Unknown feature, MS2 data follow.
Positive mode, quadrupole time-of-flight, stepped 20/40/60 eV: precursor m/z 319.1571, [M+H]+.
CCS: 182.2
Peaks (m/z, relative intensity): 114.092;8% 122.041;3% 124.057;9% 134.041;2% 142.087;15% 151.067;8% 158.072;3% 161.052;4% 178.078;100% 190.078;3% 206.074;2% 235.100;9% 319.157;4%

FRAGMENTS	235.100 C11H12FN4O+, 178.078 C9H9FN3+, 161.052 C9H6FN2+, 142.087 C7H12NO2+, 114.092 C6H12NO+
FORMULA	C16H19FN4O2
SMILES	CC(C)(C)C(=O)NCC(=O)Nc1cnn(-c2ccccc2F)c1
NAME	N-({[1-(2-fluorophenyl)-1H-pyrazol-4-yl]carbamoyl}methyl)-2,2-dimethylpropanamide
